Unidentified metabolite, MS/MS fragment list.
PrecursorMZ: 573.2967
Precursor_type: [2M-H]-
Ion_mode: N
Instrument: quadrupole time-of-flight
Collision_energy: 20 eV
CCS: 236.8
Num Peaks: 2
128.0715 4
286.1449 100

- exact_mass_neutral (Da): 287.1521
- Calculated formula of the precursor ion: C34H41N2O6-
- Annotate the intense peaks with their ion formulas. 286.1449 C17H20NO3-; 128.0715 C6H10NO2-
- What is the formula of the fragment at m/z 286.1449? C17H20NO3-
- What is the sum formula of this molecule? C17H21NO3
- Sum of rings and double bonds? 8
- What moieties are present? carboxylic acid, amide, benzene ring, piperidine
- Putative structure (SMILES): O=C(O)C1CCCN(C(=O)Cc2ccc3c(c2)CCC3)C1
